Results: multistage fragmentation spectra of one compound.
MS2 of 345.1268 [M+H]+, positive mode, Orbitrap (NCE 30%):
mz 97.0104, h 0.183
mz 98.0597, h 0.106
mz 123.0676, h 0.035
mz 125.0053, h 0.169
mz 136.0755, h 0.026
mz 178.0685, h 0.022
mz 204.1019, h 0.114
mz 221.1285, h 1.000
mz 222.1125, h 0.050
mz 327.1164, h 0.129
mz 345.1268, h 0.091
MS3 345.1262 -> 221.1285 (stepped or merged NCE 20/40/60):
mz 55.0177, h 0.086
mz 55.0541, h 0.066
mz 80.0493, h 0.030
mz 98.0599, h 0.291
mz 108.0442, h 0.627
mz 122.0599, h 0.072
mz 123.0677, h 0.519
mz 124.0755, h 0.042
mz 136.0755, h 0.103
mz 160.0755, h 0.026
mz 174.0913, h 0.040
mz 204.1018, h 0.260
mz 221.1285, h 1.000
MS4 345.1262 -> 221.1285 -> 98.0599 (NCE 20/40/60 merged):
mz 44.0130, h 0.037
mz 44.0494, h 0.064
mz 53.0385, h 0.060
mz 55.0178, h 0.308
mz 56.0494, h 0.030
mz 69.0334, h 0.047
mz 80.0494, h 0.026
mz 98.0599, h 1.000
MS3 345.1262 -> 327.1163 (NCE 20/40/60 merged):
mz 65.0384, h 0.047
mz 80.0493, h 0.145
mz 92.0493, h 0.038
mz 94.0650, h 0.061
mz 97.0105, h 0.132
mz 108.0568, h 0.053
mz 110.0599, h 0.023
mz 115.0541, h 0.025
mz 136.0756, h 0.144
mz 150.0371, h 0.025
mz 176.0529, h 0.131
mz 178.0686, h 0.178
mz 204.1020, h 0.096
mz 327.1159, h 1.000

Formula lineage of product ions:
C18H21N2O3S+ -(C6H4OS)-> C12H17N2O2+ -(C7H9NO)-> C5H8NO+
C18H21N2O3S+ -(H2O)-> C18H19N2O2S+
- Assigned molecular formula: C18H20N2O3S
- Canonical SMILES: COc1ccc(N2CC(CNC(=O)Cc3cccs3)CC2=O)cc1
